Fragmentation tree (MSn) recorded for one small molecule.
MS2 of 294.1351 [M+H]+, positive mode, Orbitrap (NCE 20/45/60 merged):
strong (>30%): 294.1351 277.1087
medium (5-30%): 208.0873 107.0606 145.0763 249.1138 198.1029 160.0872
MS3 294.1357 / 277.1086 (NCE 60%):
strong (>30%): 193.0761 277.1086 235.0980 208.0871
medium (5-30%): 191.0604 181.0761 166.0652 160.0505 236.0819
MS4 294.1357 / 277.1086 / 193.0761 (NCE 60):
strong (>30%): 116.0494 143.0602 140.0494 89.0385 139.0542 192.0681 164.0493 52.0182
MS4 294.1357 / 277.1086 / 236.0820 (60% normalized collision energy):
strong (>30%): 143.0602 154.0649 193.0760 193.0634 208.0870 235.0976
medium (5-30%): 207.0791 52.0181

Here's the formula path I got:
C16H16N5O+, minus H3N gives C16H13N4O+, minus C2H3N gives C14H10N3O+
Q: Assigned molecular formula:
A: C16H15N5O
Q: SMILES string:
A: Cc1ccc2ncnc(N3Cc4nc(C)[nH]c(=O)c4C3)c2c1
